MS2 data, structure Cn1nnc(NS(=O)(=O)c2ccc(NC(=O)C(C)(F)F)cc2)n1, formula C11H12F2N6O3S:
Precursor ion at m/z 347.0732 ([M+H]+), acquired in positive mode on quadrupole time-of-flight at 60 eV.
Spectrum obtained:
mz 77.039 abund 55 "C3H6FO+" | mz 92.050 abund 51 "C3H7FNO+" | mz 108.045 abund 71 | mz 109.046 abund 51 | mz 116.050 abund 55 | mz 140.017 abund 52 | mz 164.051 abund 47 | mz 184.023 abund 100
